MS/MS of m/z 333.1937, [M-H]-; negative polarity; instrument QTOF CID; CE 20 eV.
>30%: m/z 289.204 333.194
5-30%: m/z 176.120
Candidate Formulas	C17H26N4O3 (+1.5 ppm), C15H28F2N4S (+2.1 ppm), C16H31ClN2O3 (-4.0 ppm), C13H22N10O (+9.5 ppm); 20 CHNOPSFCl formulas within 10 ppm
Formula	C17H26N4O3
Precursor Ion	C17H25N4O3-
Fragments	289.204 C16H25N4O-, 176.120 C10H14N3-
Neutral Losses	CO2 (carbon dioxide) to 289.204
Groups	carboxylic acid, amide, tertiary amine, pyridine, piperazine
Smiles	CC(C)CC(NC(=O)c1ccnc(N2CCN(C)CC2)c1)C(=O)O
